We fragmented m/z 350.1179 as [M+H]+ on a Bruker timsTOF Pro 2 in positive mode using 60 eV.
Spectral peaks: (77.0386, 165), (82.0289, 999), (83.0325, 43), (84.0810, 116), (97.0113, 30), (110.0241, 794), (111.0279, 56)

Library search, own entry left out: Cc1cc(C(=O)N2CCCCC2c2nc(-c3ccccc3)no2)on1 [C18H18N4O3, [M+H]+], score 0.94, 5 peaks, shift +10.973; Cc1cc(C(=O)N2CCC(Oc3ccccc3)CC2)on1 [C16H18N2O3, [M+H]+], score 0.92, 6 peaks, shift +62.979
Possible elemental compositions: C10H25Cl2N5O2S (+0.1 ppm), C16H19N3O4S (+2.9 ppm), C8H18ClF2N7O4 (+8.4 ppm), C16H16FN3O5 (+9.2 ppm); 88 CHNOPSFCl formulas within 10 ppm
Molecular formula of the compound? C16H19N3O4S
Marker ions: 84.0810 = tetrahydropyridinium (piperidine type); 77.0386 = phenyl
2D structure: Cc1cc(C(=O)N2CCCC(NS(=O)(=O)c3ccccc3)C2)on1
